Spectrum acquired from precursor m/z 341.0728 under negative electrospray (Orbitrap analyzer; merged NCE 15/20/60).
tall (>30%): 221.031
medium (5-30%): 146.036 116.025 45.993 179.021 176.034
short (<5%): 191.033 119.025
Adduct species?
[M-H]-
Q: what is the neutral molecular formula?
C12H14N4O8
Putative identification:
2-NBDG
Structure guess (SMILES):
O=CC(Nc1ccc([N+](=O)[O-])c2nonc12)C(O)C(O)C(O)CO
